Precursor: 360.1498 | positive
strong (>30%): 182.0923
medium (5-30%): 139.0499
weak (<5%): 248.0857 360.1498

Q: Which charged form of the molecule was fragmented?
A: [M+H]+
Q: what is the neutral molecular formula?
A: C17H21N5O2S
Q: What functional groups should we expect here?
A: amide, methoxy, thiophene, pyrazole
Q: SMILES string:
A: O(C)c1nn(C)cc1C(=O)NCCn1nc(C)c(-c2cccs2)c1C
Q: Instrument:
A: Orbitrap ID-X
Q: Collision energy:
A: NCE 30%
